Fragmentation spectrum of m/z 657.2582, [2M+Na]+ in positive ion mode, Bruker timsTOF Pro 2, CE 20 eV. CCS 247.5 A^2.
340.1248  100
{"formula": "C14H18F3N3O2", "precursor_ion": "C28H36F6N6NaO4+"}
